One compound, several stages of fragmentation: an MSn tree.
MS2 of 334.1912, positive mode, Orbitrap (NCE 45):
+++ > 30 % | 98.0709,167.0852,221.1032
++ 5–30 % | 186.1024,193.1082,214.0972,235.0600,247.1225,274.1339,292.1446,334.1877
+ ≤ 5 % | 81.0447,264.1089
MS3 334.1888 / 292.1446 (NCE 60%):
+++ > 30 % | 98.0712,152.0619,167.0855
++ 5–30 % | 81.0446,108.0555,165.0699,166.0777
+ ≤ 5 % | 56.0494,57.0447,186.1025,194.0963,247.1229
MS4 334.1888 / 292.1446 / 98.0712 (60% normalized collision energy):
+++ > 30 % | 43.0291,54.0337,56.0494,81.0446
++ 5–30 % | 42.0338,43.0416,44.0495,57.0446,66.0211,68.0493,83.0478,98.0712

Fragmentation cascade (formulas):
C21H24N3O+, minus C3H6 gives C18H18N3O+, minus C14H10O gives C4H8N3+
Precursor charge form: [M+H]+
Formula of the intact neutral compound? C21H23N3O
Translate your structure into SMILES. Cc1cc(NC(=O)C(c2ccccc2)c2ccccc2)n(C(C)C)n1
